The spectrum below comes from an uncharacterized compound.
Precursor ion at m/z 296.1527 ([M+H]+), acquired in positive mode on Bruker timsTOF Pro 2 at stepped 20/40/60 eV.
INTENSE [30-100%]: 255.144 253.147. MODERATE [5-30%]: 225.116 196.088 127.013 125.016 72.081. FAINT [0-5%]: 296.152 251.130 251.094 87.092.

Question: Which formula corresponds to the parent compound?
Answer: C15H22ClN3O
Question: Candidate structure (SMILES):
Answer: c1cc(Cl)ccc1CCCN1CCCN(C(N)=O)CC1
